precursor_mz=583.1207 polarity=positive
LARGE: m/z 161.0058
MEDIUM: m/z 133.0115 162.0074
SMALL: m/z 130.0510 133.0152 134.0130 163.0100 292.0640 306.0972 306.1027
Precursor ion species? [2M+H]+. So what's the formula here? C14H13NO4S. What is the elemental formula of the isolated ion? C28H27N2O8S2+. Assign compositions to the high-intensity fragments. 292.0640 C14H14NO4S+; 161.0058 C9H5OS+; 133.0115 C8H5S+. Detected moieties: carboxylic acid, amide, benzene ring, morpholine, thiophene. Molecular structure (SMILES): c1csc2ccc(C(=O)N3CCOC(C(=O)O)C3)cc12. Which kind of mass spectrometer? Bruker timsTOF Pro 2. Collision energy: 60 eV. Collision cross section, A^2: 221.9.
